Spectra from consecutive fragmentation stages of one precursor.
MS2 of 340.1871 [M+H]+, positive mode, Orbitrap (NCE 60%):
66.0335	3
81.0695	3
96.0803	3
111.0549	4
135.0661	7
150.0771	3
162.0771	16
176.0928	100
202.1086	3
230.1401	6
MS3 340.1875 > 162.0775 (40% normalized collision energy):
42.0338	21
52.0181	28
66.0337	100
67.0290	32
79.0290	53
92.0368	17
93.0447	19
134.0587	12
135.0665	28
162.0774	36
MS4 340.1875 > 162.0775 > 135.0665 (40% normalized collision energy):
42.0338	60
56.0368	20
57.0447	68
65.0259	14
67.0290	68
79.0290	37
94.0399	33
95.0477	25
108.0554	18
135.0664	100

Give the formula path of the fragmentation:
C17H22N7O+ -(C10H14N2O)-> C7H8N5+ -(CHN)-> C6H7N4+
formula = C17H21N7O
smiles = Cc1cnc(OCC2CCCN(c3ccc4nnc(C)n4n3)C2)nc1
